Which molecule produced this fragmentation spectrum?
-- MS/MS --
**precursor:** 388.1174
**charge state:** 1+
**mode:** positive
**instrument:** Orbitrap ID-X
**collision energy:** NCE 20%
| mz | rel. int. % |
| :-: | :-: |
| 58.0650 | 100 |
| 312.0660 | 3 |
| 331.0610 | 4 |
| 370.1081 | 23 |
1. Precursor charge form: [M+H]+
2. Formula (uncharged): C18H18ClN5O3
3. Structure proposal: O=C(NC(C)CO)c1cc(-c2ccc(Cl)cc2)nn(-c2cnn(C)c2)c1=O
